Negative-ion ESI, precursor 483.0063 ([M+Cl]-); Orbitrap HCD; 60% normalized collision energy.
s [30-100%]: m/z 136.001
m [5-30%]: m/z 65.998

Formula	C17H15F3N2O5S2
Fragments	65.998 C3NO-
Smiles	COc1ccc(NS(=O)(=O)c2cc(-c3cc(C(F)(F)F)on3)sc2C)cc1OC
